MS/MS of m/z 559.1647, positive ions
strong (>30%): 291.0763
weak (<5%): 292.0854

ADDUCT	[2M+Na]+
FORMULA	C12H16N2O3S
INSTRUMENT	Bruker timsTOF Pro 2
COLLISION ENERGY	20/40/60 eV combined
CCS	225.5
